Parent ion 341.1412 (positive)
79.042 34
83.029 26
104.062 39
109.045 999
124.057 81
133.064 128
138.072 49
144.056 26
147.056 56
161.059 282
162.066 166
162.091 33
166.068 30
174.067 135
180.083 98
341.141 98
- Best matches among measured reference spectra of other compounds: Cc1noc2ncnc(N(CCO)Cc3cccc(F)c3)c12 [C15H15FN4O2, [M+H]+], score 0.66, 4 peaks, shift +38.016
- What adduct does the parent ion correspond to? [M+H]+
- what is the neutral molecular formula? C18H17FN4O2
- Identify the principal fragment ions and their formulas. 162.066 C8H8N3O+; 161.059 C10H9O2+; 109.045 C7H6F+
- SMILES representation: c1ncnn1-c1cccc(OCC(=O)N(C)Cc2ccccc2F)c1
- Annotated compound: N-[(2-fluorophenyl)methyl]-N-methyl-2-[3-(1H-1,2,4-triazol-1-yl)phenoxy]acetamide
- Instrument: Bruker timsTOF Pro 2
- Which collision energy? 40 eV
- Collision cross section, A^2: 170.2
